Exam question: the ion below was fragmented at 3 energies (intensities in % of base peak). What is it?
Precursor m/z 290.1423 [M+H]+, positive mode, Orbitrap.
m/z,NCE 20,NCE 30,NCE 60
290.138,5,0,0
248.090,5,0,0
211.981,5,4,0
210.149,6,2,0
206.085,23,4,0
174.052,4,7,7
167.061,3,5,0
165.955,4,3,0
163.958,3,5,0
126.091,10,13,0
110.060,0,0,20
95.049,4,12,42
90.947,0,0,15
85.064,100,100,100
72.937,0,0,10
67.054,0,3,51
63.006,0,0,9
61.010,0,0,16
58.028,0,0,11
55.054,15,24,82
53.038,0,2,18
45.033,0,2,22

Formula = C13H23NO4S
Smiles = COC1CC(N(C)C(=O)C2(S(C)(=O)=O)CCCC2)C1
